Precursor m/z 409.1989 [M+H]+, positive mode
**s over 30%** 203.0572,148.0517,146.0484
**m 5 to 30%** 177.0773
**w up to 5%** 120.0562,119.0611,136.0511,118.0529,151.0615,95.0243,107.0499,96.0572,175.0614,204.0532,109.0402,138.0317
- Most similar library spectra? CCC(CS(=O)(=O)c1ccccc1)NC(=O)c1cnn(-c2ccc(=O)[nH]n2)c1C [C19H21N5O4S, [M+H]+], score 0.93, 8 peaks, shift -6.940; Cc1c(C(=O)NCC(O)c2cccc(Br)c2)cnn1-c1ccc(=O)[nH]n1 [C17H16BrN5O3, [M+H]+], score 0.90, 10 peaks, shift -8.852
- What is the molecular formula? C21H24N6O3
- Determine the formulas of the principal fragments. 203.0572 C9H7N4O2+; 177.0773 C8H9N4O+; 119.0611 C7H7N2+
- Elucidated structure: Cc1ccc(NC(=O)C(C)(C)C)cc1NC(=O)c1cnn(-c2ccc(=O)[nH]n2)c1C
- Instrument: Bruker timsTOF Pro 2
- Collision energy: 60 eV
- CCS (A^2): 207.3
